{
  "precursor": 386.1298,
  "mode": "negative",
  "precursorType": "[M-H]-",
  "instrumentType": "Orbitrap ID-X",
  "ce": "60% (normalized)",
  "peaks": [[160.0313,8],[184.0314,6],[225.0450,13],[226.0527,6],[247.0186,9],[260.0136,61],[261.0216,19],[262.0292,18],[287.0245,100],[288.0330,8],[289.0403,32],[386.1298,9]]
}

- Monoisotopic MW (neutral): 387.1374
- So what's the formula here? C18H19ClFN7
- Proposed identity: Falnidamol
- What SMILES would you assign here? CN1CCC(Nc2ncc3ncnc(Nc4ccc(F)c(Cl)c4)c3n2)CC1
